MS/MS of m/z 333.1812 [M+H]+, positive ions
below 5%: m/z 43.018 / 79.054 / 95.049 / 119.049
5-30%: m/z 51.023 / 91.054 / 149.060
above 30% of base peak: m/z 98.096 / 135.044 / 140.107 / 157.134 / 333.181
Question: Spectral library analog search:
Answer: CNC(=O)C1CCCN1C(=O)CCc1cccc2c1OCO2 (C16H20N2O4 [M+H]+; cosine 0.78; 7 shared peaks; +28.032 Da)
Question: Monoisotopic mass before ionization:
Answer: 332.1736
Question: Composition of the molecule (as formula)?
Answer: C18H24N2O4
Question: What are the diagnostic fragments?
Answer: 91.054 = benzyl/tropylium
Question: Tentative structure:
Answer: CC(=O)N1CCC(CNC(=O)CCc2cccc3c2OCO3)CC1
Question: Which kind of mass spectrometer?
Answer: Orbitrap ID-X, MSn scans merged into one pseudo-MS2
Question: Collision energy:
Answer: merged NCE 20/30/40/60
